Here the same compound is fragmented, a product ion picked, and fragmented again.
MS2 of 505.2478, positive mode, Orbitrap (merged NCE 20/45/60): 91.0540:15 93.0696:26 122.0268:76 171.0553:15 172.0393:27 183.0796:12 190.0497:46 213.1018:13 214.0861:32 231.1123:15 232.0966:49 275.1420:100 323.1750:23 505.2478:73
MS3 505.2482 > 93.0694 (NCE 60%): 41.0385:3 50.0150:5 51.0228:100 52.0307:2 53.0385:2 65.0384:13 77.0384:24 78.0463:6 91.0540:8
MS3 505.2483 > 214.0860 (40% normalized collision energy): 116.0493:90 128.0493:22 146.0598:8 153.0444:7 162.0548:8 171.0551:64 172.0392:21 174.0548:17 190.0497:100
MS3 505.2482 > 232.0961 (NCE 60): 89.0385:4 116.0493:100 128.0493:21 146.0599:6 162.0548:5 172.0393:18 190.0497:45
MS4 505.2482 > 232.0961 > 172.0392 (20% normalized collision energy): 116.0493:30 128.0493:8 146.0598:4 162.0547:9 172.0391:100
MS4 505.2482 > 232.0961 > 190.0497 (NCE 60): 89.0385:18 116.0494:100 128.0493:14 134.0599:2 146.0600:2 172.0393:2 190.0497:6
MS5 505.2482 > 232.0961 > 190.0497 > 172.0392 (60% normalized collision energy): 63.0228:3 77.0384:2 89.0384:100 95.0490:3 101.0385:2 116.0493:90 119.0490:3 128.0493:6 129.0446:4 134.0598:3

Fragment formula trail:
C25H37N4O5S+ -(C18H28N4O5S)-> C7H9+
C25H37N4O5S+ -(C12H25N3O3S)-> C13H12NO2+
ADDUCT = [M+H]+
FORMULA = C25H36N4O5S
CLASS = Quinolines and derivatives
SMILES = CC(C)n1c(=O)c(C(=O)NC2CC3CCC(C2)N3CC(O)CN(C)S(C)(=O)=O)cc2ccccc21
NAME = Velusetrag
